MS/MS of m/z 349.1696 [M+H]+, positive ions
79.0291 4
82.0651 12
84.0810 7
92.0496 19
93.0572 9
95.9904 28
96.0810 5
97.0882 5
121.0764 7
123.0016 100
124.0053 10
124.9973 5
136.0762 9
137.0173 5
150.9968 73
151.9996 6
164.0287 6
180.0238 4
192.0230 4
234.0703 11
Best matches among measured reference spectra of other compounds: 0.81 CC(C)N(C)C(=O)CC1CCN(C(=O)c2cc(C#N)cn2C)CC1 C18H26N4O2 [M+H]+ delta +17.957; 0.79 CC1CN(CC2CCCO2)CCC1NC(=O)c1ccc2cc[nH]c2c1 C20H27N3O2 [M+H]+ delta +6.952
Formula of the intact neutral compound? C17H24N4O2S
What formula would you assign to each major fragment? 150.9968 C6H3N2OS+, 123.0016 C5H3N2S+, 92.0496 C6H6N+
Structure, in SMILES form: CC1CN(CC2CCCN2C(=O)c2csc3cncn23)CC(C)O1
Which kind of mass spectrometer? Bruker timsTOF Pro 2
Which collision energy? 60 eV
Collision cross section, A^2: 187.6
